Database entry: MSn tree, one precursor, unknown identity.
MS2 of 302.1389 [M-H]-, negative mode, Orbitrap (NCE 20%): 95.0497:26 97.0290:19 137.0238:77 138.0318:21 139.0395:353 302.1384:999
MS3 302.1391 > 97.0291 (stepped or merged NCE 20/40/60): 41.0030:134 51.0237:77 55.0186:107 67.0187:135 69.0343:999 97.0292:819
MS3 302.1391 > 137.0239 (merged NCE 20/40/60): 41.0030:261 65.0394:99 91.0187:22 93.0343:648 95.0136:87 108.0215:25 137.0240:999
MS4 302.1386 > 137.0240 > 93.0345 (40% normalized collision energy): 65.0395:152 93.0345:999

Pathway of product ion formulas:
C17H20NO4- -(C10H15NO)-> C7H5O3- -(CO2)-> C6H5O-
1. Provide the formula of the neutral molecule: C17H21NO4
2. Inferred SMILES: C(O)(CNC(C)Cc1ccc(O)cc1)c1cc(O)cc(O)c1
3. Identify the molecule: fenoterol
